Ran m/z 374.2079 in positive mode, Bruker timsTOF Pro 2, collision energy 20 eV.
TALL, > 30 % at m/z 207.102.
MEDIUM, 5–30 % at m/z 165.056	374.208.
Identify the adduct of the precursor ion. [M+H]+. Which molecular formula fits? C20H27N3O4. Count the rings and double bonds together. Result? 9. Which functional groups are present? amide; benzene ring; morpholine; pyrazole. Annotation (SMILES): CCCOc1ccc(C(=O)N2CCOC(Cn3cccn3)C2)cc1OCC.
